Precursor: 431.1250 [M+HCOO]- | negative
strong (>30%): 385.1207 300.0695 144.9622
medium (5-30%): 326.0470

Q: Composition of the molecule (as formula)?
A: C17H24Cl2N4O2
Q: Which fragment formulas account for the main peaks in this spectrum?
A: 385.1207 C17H23Cl2N4O2-; 326.0470 C14H14Cl2N3O2-; 300.0695 C13H16Cl2N3O-; 144.9622 C6H3Cl2-
Q: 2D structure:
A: CC(C)NC(=O)NCCN1CCC(NC(=O)c2cc(Cl)cc(Cl)c2)C1
Q: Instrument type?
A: Bruker timsTOF Pro 2
Q: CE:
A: 20/40/60 eV combined
Q: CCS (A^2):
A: 200.2
